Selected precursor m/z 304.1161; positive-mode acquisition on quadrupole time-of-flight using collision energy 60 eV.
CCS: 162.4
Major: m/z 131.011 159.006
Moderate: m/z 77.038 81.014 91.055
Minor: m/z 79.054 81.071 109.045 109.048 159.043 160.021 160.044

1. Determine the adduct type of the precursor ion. [M+H]+
2. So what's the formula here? C14H16F3NO3
3. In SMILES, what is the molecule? O=C(NCC1(CCO)CCOC1)c1cc(F)c(F)c(F)c1
